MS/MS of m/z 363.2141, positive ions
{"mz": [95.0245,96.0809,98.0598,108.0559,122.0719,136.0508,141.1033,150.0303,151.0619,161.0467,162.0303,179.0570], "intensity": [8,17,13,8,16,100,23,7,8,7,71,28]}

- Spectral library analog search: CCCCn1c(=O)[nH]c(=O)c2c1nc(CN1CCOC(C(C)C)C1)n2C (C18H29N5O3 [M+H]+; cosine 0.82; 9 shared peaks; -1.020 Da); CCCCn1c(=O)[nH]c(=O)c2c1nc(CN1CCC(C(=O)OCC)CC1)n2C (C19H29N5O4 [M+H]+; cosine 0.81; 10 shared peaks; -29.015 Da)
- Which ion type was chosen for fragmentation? [M+H]+
- Identify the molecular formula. C17H26N6O3
- Fragmentation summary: 179.0570 C7H7N4O2+; 162.0303 C7H4N3O2+; 141.1033 C7H13N2O+; 98.0598 C5H8NO+; 96.0809 C6H10N+
- Top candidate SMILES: n1(CCCC)c(=O)[nH]c(=O)c2c1nc(CN1CCC(C(N)=O)CC1)n2C
- Identify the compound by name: 1-[(3-butyl-7-methyl-2,6-dioxo-2,3,6,7-tetrahydro-1H-purin-8-yl)methyl]piperidine-4-carboxamide
- Instrument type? Bruker timsTOF Pro 2
- Which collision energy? 60 eV
- CCS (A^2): 190.2
